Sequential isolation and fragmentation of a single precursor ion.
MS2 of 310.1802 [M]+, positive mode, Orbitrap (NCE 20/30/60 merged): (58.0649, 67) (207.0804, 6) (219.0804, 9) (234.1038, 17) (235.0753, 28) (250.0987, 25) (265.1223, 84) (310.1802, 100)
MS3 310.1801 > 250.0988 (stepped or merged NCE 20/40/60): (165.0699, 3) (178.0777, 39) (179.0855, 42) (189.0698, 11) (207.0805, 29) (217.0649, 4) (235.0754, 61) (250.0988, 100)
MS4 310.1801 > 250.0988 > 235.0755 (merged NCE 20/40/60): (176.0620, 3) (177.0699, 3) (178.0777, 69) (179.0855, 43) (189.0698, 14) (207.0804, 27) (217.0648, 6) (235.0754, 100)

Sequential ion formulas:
C20H24NO2+ -(C3H10N)-> C17H14O2+ -(CH3)-> C16H11O2+
Question: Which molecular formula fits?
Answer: C20H24NO2+
Question: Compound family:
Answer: Alkaloids and derivatives > Aporphines
Question: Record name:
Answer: N-Methylnuciferine
Question: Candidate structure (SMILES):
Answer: COc1cc2c3c(c1OC)-c1ccccc1CC3[N+](C)(C)CC2
